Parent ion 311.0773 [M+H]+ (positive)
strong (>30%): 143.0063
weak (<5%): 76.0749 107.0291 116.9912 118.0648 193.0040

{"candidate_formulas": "C12H14ClF3N2O2 (+1.4 ppm), C10H11ClN8O2 (+2.2 ppm), C11H14N6OS2 (+9.6 ppm); 65 CHNOPSFCl formulas within 10 ppm", "formula": "C12H14ClF3N2O2", "smiles": "CN(CCO)C(=O)NC(c1ccc(Cl)cc1)C(F)(F)F", "instrument": "Bruker timsTOF Pro 2", "collision_energy": "60 eV", "ccs": "167.7"}
